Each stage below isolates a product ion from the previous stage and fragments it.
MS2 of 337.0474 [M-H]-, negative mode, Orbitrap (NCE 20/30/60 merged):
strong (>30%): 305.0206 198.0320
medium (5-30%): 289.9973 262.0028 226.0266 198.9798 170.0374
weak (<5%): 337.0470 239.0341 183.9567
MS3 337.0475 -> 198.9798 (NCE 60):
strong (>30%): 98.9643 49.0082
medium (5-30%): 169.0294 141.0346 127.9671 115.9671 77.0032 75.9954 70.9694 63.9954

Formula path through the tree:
C16H14ClO6- -(C8H10O2)-> C8H4ClO4-
Provide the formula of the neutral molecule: C16H15ClO6. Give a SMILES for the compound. COc1cc(O)c(C(=O)c2c(C)cc(O)cc2OC)c(O)c1Cl. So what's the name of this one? Griseophenone B.
